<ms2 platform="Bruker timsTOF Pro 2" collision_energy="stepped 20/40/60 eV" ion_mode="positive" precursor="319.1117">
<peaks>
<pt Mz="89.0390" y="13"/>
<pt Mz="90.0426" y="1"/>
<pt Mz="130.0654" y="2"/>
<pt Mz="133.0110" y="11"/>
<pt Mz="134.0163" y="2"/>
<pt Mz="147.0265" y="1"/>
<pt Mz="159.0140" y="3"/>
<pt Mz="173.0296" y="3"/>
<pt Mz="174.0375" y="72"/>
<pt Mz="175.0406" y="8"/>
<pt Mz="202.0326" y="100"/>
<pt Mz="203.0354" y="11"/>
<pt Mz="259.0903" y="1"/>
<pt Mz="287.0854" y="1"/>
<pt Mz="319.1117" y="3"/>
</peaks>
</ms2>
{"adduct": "[M+H]+", "candidate_formulas": "C16H18N2O3S (+1.9 ppm), C14H23O4PS (-3.3 ppm), C21H15FO2 (-3.7 ppm); 64 CHNOPSFCl formulas within 10 ppm", "formula": "C16H18N2O3S", "smiles": "COC(=O)C(C)N(C)C(=O)c1cccc(-c2csc(C)n2)c1"}
